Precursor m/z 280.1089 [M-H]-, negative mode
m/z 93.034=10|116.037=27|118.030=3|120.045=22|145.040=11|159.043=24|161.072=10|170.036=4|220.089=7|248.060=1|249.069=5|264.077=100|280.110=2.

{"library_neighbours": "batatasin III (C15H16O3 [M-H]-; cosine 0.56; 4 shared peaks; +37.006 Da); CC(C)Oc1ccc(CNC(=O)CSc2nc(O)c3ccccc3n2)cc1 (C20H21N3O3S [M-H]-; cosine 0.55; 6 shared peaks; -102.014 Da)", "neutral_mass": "281.1164", "candidate_formulas": "C16H15N3O2 (-0.9 ppm), C7H17FN7O2P (-1.3 ppm), C8H17ClFN7O (-1.9 ppm), C14H14F3N3 (+7.8 ppm), C8H16FN5O5 (+9.4 ppm); 23 CHNOPSFCl formulas within 10 ppm", "formula": "C16H15N3O2", "smiles": "COc1ccc(CNc2nc3ccccc3c(=O)[nH]2)cc1", "instrument": "Bruker timsTOF Pro 2", "collision_energy": "40 eV", "ccs": "192.9"}
